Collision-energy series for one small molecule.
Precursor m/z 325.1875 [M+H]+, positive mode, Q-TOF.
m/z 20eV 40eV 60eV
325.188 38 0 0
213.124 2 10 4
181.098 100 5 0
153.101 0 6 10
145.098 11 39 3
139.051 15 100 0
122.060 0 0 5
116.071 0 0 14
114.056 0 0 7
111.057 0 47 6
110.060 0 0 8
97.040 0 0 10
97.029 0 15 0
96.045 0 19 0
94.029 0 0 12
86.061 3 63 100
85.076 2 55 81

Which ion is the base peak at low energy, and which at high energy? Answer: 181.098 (C9H13N2O2+) and 86.061 (C4H8NO+), respectively.
{"fragments": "181.098 C9H13N2O2+, 145.098 C6H13N2O2+, 139.051 C6H7N2O2+, 116.071 C5H10NO2+, 111.057 C5H7N2O+, 97.040 C4H5N2O+, 97.029 C5H5O2+, 96.045 C5H6NO+", "formula": "C15H24N4O4", "smiles": "CCCc1noc(CCCC(=O)N2CCOC(C(=O)NC)C2)n1"}
